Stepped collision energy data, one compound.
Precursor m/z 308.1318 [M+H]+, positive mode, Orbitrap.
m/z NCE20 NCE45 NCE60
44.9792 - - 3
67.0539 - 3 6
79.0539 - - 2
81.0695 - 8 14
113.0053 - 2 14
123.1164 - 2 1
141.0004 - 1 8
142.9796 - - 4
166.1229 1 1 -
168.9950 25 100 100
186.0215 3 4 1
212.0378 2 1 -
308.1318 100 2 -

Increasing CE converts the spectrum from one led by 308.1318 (C16H22NO3S+) to one led by 168.9950 (C7H5O3S+).
Peak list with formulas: 168.9950 C7H5O3S+; 113.0053 C5H5OS+; 81.0695 C6H9+
What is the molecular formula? C16H21NO3S
Proposed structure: CC1CC2CCCCC2N1C(=O)c1scc2c1OCCO2
